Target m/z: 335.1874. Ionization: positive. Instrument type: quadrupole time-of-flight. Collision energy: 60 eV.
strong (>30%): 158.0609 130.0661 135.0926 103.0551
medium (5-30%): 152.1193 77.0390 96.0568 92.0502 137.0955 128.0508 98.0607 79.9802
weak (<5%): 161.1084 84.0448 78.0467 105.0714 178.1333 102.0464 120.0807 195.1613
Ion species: [M+H]+. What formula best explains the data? C20H22N4O. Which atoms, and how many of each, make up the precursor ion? C20H23N4O+. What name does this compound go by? 2-methyl-3-[4-(4-methylpyridin-2-yl)piperazine-1-carbonyl]-1H-indole. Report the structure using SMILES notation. Cc1ccnc(N2CCN(C(=O)c3c(C)[nH]c4ccccc34)CC2)c1.
